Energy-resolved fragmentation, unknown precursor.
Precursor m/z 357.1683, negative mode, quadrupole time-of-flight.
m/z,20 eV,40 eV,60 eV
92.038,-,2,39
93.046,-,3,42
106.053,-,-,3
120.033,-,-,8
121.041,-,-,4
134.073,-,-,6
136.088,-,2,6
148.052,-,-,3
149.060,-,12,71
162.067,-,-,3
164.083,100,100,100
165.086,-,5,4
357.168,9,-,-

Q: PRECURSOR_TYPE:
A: [M-H]-
Q: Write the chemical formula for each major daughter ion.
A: 164.083 C8H10N3O-, 93.046 C5H5N2-, 92.038 C5H4N2-
Q: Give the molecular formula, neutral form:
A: C17H22N6O3
Q: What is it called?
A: N,N-dimethyl-4-{[3-(3-methyl-1,2,4-oxadiazol-5-yl)piperidine-1-carbonyl]amino}pyridine-2-carboxamide
Q: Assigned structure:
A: n1c(C)noc1C1CCCN(C(=O)Nc2ccnc(C(=O)N(C)C)c2)C1
